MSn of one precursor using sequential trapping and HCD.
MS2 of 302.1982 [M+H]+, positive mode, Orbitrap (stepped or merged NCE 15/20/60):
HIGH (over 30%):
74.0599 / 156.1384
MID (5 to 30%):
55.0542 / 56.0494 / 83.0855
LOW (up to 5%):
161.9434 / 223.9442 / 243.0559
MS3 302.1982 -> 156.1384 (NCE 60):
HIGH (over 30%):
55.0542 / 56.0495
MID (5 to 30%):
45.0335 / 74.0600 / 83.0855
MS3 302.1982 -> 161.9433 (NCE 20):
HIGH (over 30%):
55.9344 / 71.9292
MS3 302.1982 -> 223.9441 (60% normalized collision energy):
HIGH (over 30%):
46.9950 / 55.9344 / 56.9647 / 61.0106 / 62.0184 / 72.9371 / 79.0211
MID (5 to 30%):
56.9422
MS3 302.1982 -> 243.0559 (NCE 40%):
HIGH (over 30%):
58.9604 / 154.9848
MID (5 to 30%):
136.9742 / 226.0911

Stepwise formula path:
C16H24N5O+ -(C7H6N4)-> C9H18NO+
Formula	C16H23N5O
Smiles	OCCN(Cc1nnnn1-c1ccccc1)C1CCCCC1
